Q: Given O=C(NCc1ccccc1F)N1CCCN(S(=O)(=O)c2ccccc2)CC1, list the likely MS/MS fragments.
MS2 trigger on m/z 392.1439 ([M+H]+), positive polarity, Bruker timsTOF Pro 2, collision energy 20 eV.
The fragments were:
392.145 116
267.081 89
243.098 55
241.101 999
CCS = 183.8
